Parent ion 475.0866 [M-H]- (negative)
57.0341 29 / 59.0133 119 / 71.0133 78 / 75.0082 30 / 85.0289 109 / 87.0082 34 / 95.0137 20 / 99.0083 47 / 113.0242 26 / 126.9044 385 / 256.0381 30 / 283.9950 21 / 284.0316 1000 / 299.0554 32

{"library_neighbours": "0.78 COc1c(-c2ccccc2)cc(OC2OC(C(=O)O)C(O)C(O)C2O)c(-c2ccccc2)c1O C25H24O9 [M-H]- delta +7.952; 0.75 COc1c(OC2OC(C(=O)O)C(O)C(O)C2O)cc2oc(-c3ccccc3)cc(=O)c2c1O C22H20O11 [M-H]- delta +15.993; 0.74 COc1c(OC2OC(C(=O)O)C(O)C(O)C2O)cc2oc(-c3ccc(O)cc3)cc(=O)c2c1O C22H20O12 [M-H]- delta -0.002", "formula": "C22H20O12", "class": "Flavonoid glycosides", "smiles": "COc1ccc(-c2cc(=O)c3c(O)cc(OC4OC(C(=O)O)C(O)C(O)C4O)cc3o2)cc1O", "name": "DiosMetin 7-O-beta-D-Glucuronide", "instrument": "Orbitrap ID-X", "collision_energy": "60% (normalized)"}
